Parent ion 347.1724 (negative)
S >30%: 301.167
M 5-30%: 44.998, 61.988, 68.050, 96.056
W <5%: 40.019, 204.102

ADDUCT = [M+HCOO]-
CANDIDATE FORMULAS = C16H22N4O2 (-0.3 ppm), C16H30OS2 (+1.3 ppm), C15H26O6 (+4.2 ppm); 11 CHNOPSFCl formulas within 5 ppm
FORMULA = C16H22N4O2
FRAGMENTS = 301.167 C16H21N4O2-; 96.056 C4H6N3-
GROUPS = amide; benzene ring
SMILES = C(C)(C)Oc1ccc(C(C)NC(=O)c2cnnn2CC)cc1
INSTRUMENT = Orbitrap ID-X
COLLISION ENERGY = stepped or merged NCE 15/20/60
